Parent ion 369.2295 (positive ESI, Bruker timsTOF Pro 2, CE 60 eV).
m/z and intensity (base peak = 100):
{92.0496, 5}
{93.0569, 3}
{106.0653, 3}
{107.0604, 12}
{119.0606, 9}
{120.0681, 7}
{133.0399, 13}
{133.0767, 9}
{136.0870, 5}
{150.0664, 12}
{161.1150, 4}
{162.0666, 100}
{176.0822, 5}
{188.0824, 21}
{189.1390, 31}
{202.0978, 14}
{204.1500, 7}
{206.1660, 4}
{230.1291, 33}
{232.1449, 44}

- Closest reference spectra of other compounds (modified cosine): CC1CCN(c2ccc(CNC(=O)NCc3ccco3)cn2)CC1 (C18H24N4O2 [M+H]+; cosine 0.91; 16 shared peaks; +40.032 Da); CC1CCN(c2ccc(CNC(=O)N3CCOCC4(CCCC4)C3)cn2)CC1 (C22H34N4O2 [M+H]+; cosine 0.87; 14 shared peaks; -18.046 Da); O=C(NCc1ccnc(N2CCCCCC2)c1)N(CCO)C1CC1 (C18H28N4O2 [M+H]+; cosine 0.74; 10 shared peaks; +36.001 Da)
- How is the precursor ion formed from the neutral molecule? [M+H]+
- Possible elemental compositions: C21H28N4O2 (+2.7 ppm), C21H36OS2 (+4.0 ppm), C13H32N6O4S (+4.5 ppm), C17H34ClFN2O3 (-5.4 ppm); 38 CHNOPSFCl formulas within 10 ppm
- What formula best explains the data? C21H28N4O2
- Fragment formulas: 232.1449 C13H18N3O+, 230.1291 C13H16N3O+, 162.0666 C8H8N3O+
- What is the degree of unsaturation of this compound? 10
- What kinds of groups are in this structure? alcohol; urea; benzene ring; pyridine; piperidine
- Please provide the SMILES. CC1CCN(c2ccc(CNC(=O)NC(CO)c3ccccc3)cn2)CC1
